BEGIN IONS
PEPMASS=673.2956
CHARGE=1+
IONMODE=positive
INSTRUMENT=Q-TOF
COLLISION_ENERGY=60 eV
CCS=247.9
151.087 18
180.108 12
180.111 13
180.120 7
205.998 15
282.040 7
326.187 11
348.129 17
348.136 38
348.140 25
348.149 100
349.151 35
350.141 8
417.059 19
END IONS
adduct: [2M+Na]+
neutral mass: 325.1539
formula: C17H19N5O2
precursor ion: C34H38N10NaO4+
fragments: 151.087 C8H11N2O+
smiles: c1ccc(-c2nnc(CN3CCOC(Cn4cccn4)C3)o2)cc1
